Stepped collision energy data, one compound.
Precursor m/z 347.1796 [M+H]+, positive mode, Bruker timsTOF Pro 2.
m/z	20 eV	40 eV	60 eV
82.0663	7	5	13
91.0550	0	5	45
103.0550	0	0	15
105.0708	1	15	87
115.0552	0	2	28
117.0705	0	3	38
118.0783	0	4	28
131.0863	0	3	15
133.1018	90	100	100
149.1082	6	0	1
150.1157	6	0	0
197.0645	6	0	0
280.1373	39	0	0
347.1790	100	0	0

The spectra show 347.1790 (C19H27N2O2S+) as the strongest signal at low energy, with 133.1018 (C10H13+) taking its place at high energy.
Question: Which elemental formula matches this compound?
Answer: C19H26N2O2S
Question: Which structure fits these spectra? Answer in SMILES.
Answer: Cc1cc(C)c(C)c(S(=O)(=O)N2CCC(n3cccc3)CC2)c1C
Question: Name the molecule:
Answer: 4-(1H-pyrrol-1-yl)-1-(2,3,5,6-tetramethylbenzenesulfonyl)piperidine
